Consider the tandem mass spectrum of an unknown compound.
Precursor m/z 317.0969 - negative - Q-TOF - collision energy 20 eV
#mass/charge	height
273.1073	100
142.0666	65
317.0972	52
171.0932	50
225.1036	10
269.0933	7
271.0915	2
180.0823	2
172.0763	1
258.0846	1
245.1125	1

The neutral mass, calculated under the [M-H]- assumption, is 317.0969 + 1.0073 = 318.1042 Da.
Formula: C16H18N2O3S, +1.1 ppm, RDBE 9 (one of 63 candidates at 10 ppm).
Candidate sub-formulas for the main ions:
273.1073 C15H17N2OS-, loss of carbon dioxide (CO2)
269.0933 C15H13N2O3-, loss of methanethiol (CH4S)
225.1036 C14H13N2O-, loss of C2H4O2S
171.0932 C11H11N2-, loss of C5H6O3S
142.0666 C10H8N-, loss of C6H9NO3S
Fragment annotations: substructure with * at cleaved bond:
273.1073 *C(CCSC)NC(=O)c1cc(C)nc2ccccc12
269.0933 *CCC(NC(=O)c1cc(C)nc2ccccc12)C(=O)O
225.1036 *CCC(*)NC(=O)c1cc(C)nc2ccccc12
142.0666 *c1cc(C)nc2ccccc12
Result: (2S)-2-[(2-methylquinolin-4-yl)formamido]-4-(methylsulfanyl)butanoic acid | C16H18N2O3S | CSCCC(NC(=O)c1cc(C)nc2ccccc12)C(=O)O
